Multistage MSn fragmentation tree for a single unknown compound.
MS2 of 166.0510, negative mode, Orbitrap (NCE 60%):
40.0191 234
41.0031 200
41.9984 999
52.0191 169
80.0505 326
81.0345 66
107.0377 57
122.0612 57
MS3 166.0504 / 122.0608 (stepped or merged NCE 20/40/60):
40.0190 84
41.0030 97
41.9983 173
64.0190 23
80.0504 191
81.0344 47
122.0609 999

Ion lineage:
C8H8NO3-, minus CO2 gives C7H8NO-
Q: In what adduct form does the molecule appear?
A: [M-H]-
Q: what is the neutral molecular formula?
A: C8H9NO3
Q: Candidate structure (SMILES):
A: Cc1cc(=O)[nH]c(C)c1C(=O)O
